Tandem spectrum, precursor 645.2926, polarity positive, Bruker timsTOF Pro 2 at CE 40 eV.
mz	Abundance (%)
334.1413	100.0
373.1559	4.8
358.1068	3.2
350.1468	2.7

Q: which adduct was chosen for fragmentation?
[2M+Na]+
Which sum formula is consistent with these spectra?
C19H21NO3
Fragment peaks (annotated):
334.1413 C19H21NNaO3+
